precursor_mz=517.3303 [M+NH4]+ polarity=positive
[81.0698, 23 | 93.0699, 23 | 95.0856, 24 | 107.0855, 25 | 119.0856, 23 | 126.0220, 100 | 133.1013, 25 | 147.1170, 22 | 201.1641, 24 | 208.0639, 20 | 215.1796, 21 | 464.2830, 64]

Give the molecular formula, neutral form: C26H45NO6S
Major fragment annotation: 464.2830 C26H42NO4S+; 201.1641 C15H21+; 133.1013 C10H13+; 126.0220 C2H8NO3S+; 119.0856 C9H11+; 107.0855 C8H11+; 95.0856 C7H11+; 81.0698 C6H9+
Single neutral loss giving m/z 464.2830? H7NO2
Assigned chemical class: Bile acids, alcohols and derivatives
Which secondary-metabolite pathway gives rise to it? Terpenoids; Steroids; Cholane steroids
Structure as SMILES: CC(CCC(=O)NCCS(=O)(=O)O)C1CCC2C3C(O)CC4CC(O)CCC4(C)C3CCC12C
Note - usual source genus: Homo
MS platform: Orbitrap ID-X, MSn scans merged into one pseudo-MS2
CE: NCE 15/20/40/60 merged
